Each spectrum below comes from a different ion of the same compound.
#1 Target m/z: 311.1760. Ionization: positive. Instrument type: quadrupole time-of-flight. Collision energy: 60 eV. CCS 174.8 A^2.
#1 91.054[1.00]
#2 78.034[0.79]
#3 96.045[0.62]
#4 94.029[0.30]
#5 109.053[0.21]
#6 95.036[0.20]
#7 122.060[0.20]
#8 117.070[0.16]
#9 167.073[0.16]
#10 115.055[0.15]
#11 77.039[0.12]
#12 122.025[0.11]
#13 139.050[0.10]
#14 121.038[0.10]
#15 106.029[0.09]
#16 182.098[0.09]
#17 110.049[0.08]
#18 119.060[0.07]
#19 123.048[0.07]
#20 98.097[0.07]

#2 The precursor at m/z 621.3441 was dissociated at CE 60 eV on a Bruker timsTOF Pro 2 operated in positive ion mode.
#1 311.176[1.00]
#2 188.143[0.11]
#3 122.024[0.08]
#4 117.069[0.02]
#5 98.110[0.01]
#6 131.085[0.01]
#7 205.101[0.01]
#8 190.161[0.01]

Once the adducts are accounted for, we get 310.1687 from 311.1760 as [M+H]+, 310.1684 from 621.3441 as [2M+H]+.
Formula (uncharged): C19H22N2O2. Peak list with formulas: from the [2M+H]+ precursor, 311.176 C19H23N2O2+; 188.143 C13H18N+; 122.024 C6H4NO2+. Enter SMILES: O=C(c1cc[nH]c(=O)c1)N1CCC(CCc2ccccc2)CC1.
